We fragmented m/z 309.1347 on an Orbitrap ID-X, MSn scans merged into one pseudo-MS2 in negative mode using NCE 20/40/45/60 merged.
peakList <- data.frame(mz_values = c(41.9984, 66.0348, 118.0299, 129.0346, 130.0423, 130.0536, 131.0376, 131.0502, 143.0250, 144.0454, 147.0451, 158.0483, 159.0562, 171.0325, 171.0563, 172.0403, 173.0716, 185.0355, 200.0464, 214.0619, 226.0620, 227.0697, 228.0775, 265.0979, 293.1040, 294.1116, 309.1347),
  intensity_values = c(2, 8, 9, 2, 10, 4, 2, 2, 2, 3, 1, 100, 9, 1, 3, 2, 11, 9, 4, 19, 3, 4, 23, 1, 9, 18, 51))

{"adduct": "[M-H]-", "neutral_mass": "310.1430", "precursor_ion": "C17H17N4O2-", "fragments": "228.0775 C12H10N3O2-, 214.0619 C11H8N3O2-, 158.0483 C9H6N2O-", "formula": "C17H18N4O2", "rdbe": "11", "groups": "amide, methoxy, benzene ring, pyrazole", "smiles": "c1cc(-c2[nH]ncc2C(=O)NCCn2cccc2)ccc1OC"}
